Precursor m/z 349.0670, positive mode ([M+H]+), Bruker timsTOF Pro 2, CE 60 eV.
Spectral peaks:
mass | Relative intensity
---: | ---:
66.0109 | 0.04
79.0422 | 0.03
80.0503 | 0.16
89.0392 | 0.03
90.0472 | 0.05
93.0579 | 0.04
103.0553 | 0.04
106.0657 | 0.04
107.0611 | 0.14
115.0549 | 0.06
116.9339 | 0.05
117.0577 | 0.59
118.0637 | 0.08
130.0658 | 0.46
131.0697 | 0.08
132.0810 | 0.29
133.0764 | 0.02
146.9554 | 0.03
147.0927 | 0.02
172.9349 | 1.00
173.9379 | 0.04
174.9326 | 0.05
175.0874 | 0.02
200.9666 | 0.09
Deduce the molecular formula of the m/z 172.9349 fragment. C4H2BrN2O+. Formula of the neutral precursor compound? C15H17BrN4O. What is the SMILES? n1cccc(C(NC(=O)c2c(Br)cnn2CC)C2CC2)c1.
